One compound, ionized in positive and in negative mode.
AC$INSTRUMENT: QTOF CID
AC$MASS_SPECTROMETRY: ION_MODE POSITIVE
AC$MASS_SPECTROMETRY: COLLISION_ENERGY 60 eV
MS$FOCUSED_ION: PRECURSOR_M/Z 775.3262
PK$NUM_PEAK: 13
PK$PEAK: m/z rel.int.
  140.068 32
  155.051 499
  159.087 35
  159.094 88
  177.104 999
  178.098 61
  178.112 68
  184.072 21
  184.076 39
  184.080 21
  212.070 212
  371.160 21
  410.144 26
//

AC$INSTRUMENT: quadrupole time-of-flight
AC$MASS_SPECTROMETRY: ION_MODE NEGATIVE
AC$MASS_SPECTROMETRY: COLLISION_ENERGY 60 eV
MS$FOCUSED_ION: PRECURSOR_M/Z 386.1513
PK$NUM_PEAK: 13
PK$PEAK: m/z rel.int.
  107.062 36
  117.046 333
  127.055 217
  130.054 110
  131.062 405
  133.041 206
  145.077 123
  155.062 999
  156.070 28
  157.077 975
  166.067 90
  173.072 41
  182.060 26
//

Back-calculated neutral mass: 387.1595 from 775.3262 as [2M+H]+; 387.1586 from 386.1513 as [M-H]-.
Formula: C23H21N3O3
Fragments: from the [M-H]- precursor, 157.077 C10H9N2-; 155.062 C10H7N2-; 131.062 C8H7N2-; 127.055 C10H7-; 117.046 C7H5N2-
Smiles: O=C(CNC(=O)c1ccc2ccccc2c1)Nc1ccccc1N1CCCC1=O
Name: 2-[(naphthalen-2-yl)formamido]-N-[2-(2-oxopyrrolidin-1-yl)phenyl]acetamide
